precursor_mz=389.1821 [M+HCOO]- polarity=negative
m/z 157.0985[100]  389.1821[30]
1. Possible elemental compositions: C18H27ClF2N2 (+2.4 ppm), C18H24N4O3 (-2.7 ppm), C16H31F3S2 (+5.7 ppm); 45 CHNOPSFCl formulas within 10 ppm
2. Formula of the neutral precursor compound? C18H24N4O3
3. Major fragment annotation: 157.0985 C7H13N2O2-
4. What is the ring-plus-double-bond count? 9
5. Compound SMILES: CC(CNC(=O)NCC1CCC(O)C1)c1nc(-c2ccccc2)no1
6. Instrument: Bruker timsTOF Pro 2
7. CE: 20 eV
8. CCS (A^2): 202.5
